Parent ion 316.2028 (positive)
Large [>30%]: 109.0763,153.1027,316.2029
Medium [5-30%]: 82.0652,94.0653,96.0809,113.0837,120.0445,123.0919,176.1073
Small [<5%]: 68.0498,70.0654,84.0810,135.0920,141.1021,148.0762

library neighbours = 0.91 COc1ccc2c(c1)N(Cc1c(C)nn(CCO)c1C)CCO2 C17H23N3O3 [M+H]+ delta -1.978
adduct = [M+H]+
formula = C18H25N3O2
fragments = 176.1073 C11H14NO+; 153.1027 C8H13N2O+; 123.0919 C7H11N2+; 120.0445 C7H6NO+; 109.0763 C6H9N2+; 94.0653 C6H8N+; 82.0652 C5H8N+; 70.0654 C4H8N+
smiles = c1ccc2c(c1)OC(C)(C)CN2Cc1c(C)nn(CCO)c1C
instrument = Bruker timsTOF Pro 2
collision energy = stepped 20/40/60 eV
ccs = 180.5
